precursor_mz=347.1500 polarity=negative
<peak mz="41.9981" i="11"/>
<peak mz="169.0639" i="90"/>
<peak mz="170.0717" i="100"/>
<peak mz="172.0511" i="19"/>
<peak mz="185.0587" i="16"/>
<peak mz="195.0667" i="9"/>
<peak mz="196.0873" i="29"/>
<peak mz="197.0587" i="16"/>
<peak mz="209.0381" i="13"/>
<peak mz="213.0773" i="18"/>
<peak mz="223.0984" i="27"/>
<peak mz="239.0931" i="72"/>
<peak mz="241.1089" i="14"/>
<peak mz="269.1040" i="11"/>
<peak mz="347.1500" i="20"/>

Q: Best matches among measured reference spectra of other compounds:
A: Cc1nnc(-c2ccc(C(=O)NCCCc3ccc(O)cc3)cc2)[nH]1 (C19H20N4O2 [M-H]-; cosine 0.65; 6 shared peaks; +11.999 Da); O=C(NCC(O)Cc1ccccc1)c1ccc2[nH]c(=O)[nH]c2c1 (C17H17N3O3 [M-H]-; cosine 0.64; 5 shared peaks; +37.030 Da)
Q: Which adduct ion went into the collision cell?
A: [M-H]-
Q: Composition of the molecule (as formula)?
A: C20H20N4O2
Q: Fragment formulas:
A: 269.1040 C14H13N4O2-; 241.1089 C13H13N4O-; 239.0931 C13H11N4O-; 223.0984 C13H11N4-; 213.0773 C11H9N4O-; 197.0587 C11H7N3O-; 170.0717 C10H8N3-; 169.0639 C10H7N3-
Q: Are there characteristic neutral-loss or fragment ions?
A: 41.9981 = cyanate
Q: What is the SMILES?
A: CC(NC(=O)c1ccc(Nc2ncccn2)cc1)C(O)c1ccccc1
Q: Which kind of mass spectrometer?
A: Orbitrap ID-X
Q: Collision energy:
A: NCE 45%
